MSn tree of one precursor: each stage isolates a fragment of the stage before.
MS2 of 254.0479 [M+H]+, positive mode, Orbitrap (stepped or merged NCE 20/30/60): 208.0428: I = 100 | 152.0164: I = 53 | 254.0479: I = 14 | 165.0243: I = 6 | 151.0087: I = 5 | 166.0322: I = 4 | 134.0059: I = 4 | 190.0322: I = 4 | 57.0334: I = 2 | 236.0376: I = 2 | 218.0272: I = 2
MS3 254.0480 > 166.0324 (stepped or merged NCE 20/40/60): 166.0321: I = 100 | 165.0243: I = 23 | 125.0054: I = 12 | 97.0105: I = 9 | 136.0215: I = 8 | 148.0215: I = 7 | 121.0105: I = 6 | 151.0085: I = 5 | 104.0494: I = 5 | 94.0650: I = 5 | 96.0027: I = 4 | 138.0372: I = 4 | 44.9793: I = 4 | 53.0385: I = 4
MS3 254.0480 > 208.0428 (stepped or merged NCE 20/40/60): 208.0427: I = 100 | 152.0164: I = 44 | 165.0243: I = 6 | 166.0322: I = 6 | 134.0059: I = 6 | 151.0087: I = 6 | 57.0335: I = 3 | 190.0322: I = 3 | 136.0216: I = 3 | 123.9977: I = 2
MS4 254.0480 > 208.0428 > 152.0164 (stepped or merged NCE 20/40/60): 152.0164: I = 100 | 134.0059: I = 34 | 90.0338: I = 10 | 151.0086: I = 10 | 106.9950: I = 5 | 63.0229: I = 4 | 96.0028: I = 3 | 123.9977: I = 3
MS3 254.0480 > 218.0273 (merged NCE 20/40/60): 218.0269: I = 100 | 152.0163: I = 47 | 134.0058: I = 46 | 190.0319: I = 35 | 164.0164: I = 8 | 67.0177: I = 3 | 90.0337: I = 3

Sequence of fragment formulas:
C11H12NO4S+ -(C3H4O3)-> C8H8NOS+
C11H12NO4S+ -(CH2O2)-> C10H10NO2S+ -(C3H4O)-> C7H6NOS+
C11H12NO4S+ -(H4O2)-> C11H8NO2S+
FORMULA: C11H11NO4S
SMILES: c1csc2ccn(CC(C)(O)C(=O)O)c(=O)c12
